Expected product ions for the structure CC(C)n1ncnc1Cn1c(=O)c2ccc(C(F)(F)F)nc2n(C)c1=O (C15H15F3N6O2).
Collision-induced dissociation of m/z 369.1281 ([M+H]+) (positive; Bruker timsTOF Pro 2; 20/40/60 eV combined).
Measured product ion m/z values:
strong (>30%): 327.082 [C12H10F3N6O2+] 246.049 [C9H7F3N3O2+] 369.129 [C15H16F3N6O2+]
medium (5-30%): 228.039 [C9H5F3N3O+] 82.041 203.044 182.053
weak (<5%): 202.060 [C8H7F3N3+]
Ion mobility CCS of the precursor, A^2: 179.6
